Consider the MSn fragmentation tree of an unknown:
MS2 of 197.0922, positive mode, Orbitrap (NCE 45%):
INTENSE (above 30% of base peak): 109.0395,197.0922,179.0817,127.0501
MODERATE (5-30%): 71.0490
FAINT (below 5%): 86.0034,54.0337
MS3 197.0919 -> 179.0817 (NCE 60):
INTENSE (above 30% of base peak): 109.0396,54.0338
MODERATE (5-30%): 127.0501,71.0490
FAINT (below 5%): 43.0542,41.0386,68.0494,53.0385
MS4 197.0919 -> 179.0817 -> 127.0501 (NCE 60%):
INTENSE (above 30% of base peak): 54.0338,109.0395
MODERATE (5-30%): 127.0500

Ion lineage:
C9H13N2O3+ -(H2O)-> C9H11N2O2+ -(C4H4)-> C5H7N2O2+
1. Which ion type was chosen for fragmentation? [M+H]+
2. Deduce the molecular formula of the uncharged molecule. C9H12N2O3
3. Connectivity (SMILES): Cn1nc(C(=O)O)cc1C1CCCO1
